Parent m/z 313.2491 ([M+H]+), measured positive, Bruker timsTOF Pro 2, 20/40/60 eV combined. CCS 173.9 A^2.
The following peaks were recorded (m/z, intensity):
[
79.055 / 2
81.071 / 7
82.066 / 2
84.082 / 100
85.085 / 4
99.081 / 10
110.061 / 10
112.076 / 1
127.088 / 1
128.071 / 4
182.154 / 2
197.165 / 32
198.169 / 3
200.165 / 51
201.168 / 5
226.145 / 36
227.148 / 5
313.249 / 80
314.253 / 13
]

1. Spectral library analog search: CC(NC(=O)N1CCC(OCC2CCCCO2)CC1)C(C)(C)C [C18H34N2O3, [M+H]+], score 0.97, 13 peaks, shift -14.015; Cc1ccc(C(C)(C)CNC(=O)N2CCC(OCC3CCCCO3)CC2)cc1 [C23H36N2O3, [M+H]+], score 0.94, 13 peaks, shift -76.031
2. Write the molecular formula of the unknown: C17H32N2O3
3. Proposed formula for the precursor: C17H33N2O3+
4. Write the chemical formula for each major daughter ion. 226.145 C12H20NO3+, 200.165 C11H22NO2+, 197.165 C11H21N2O+, 99.081 C6H11O+, 84.082 C5H10N+
5. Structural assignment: CCC(CC)NC(=O)N1CCC(OCC2CCCCO2)CC1
